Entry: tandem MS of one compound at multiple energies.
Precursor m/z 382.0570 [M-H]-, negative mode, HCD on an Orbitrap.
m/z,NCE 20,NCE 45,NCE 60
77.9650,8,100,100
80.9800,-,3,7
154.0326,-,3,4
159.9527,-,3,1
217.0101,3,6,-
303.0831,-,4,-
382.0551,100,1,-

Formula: C12H21N3O5S3
Smiles: CCNC1CN(CCCOC)S(=O)(=O)c2sc(S(N)(=O)=O)cc21
Name: Brinzolamide
